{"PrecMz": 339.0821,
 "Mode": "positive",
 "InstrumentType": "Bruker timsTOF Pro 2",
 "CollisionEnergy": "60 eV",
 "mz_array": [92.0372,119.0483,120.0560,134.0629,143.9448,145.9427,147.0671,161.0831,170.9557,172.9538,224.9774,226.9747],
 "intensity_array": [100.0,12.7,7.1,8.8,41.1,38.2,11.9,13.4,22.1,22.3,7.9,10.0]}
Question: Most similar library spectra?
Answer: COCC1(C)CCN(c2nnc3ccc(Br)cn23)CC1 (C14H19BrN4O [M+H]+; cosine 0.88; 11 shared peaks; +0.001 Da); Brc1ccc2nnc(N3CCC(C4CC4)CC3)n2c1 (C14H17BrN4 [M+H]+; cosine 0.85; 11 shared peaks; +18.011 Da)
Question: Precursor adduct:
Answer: [M+H]+
Question: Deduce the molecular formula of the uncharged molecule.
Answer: C14H19BrN4O
Question: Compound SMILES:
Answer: CCOC1(C)CCN(c2nnc3ccc(Br)cn23)CC1
Question: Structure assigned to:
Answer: 1-{6-bromo-[1,2,4]triazolo[4,3-a]pyridin-3-yl}-4-ethoxy-4-methylpiperidine
